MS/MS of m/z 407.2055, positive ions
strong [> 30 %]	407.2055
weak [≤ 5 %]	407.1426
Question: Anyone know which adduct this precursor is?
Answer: [M+Na]+
Question: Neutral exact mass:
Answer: 384.2161
Question: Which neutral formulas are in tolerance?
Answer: C21H28N4O3 (+0.4 ppm), C18H32ClF3N2O (+2.0 ppm), C16H29ClN8O (+2.6 ppm), C19H33N2O4P (-3.9 ppm), C20H33ClN2O3 (-4.4 ppm); 30 CHNOPSFCl formulas within 5 ppm
Question: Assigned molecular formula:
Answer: C21H28N4O3
Question: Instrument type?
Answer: Orbitrap ID-X
Question: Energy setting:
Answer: NCE 20/45/60 merged
